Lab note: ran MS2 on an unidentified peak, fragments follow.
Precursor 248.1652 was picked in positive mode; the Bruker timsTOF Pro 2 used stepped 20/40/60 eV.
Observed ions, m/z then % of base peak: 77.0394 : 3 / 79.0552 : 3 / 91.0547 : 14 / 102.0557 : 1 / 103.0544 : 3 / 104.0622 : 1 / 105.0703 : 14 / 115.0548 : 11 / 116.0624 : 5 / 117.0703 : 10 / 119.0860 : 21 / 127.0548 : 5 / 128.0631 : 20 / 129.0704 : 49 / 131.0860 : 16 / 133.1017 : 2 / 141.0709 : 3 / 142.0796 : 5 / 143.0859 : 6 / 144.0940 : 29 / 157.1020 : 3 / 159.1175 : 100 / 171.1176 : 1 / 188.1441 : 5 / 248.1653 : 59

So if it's [M+H]+, the molecule itself is 248.1652 - 1.0073 = 247.1579 Da.
5 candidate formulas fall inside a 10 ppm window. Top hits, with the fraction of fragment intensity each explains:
C8H21N7S 0.0 ppm, 0%
C12H22FNO3 -1.8 ppm, 2%
C15H21NO2 +2.8 ppm, 88%
C8H18FN7O +9.1 ppm, 82%
Fragment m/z 102.0557 (C4H8NO2+) is derivable from C15H21NO2 only; C8H18FN7O lacks the atoms for it.
Looks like C15H21NO2 is the answer: fragments fit, +2.8 ppm, RDBE 6.
So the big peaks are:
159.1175 C12H15+, loss of C3H7NO2
144.0940 C11H12+, loss of C4H10NO2
129.0704 C10H9+, loss of C5H13NO2
128.0631 C10H8+, loss of C5H14NO2
119.0860 C9H11+, loss of C6H11NO2
The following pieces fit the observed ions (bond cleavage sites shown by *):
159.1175 *CCCC(*)c1cccc(C)c1C
144.0940 *CCC(*)c1cccc(C)c1C
129.0704 *CC(*)c1cccc(C)c1C
119.0860 *C(*)c1cccc(C)c1C
So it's Cc1cccc(C2CCCN2CCC(=O)O)c1C, which fits C15H21NO2.
